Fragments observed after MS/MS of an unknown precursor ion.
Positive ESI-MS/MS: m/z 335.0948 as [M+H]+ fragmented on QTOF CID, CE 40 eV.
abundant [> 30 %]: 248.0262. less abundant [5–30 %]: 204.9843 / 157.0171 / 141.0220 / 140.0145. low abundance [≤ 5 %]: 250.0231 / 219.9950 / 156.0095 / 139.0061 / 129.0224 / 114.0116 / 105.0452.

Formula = C12H19ClN4O3S
Smiles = CCCNC(=O)CNS(=O)(=O)c1cnc(NCC)c(Cl)c1
